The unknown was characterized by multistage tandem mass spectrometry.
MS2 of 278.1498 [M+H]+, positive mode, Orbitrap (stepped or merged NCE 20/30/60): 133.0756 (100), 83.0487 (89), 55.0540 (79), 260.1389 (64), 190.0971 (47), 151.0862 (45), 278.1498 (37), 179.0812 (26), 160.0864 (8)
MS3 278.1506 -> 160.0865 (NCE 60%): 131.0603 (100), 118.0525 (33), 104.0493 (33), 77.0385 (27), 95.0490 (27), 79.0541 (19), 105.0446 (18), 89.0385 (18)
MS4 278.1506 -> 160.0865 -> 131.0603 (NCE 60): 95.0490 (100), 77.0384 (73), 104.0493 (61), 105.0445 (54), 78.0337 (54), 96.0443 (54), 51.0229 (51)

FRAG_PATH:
C14H20N3O3+ -(C5H10O3)-> C9H10N3+ -(CH3N)-> C8H7N2+
1. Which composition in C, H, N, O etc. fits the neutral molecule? C14H19N3O3
2. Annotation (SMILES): CCC(CNC(=O)c1ccc2c(n1)CNCC2)C(=O)O
